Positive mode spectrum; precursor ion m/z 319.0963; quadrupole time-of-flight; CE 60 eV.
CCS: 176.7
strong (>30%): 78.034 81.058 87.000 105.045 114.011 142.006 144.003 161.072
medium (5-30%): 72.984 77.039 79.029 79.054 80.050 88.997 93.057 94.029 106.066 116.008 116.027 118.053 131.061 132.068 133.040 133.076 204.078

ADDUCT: [M+H]+
FRAGMENTS: 161.072 C9H9N2O+; 142.006 C6H5ClNO+; 116.027 C5H7ClN+; 114.011 C5H5ClN+; 105.045 C6H5N2+; 81.058 C5H7N+; 80.050 C5H6N+; 78.034 C5H4N+
FORMULA: C15H15ClN4O2
RDBE: 10
SMILES: C1(=O)CCCN1c1ccc(NC(=O)c2cc(Cl)cn2C)nc1
